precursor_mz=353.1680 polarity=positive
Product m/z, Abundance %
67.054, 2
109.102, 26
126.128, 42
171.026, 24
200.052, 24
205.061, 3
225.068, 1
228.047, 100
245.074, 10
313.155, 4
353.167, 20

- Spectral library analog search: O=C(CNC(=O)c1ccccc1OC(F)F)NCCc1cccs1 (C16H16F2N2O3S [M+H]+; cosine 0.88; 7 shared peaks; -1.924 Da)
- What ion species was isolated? [M+H-H2O]+
- Anyone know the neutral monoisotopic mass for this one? 370.1704
- Which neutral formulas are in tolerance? C20H28ClFO3 (+0.5 ppm), C12H28FN6O2PS (-0.9 ppm), C18H24F2N2O4 (+2.4 ppm), C17H29ClF2O4 (-2.6 ppm), C10H26N8O5S (-9.2 ppm); 74 CHNOPSFCl formulas within 10 ppm
- From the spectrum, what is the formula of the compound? C18H24F2N2O4
- 2D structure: O=C(CNC(=O)c1ccccc1OC(F)F)NCC1(O)CCCCCC1
- Which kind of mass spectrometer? Bruker timsTOF Pro 2
- CE: 20 eV
- CCS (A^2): 182.5
